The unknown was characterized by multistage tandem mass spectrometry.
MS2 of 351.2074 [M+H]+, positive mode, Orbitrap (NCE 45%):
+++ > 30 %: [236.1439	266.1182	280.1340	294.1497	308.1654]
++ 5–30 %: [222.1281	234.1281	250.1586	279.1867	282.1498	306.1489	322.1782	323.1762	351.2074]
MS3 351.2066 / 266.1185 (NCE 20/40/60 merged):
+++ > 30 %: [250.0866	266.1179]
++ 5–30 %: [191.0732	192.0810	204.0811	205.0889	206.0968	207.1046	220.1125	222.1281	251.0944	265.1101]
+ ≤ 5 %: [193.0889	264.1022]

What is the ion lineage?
C22H27N2O2+, minus C5H11N gives C17H16NO2+
Formula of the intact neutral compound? C22H26N2O2. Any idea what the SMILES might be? C1CN2CCCC3(CC)C=C(C(=O)OCC)n4c(c1c1ccccc14)C23. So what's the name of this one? vinpocetine. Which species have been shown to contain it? Catharanthus roseus.
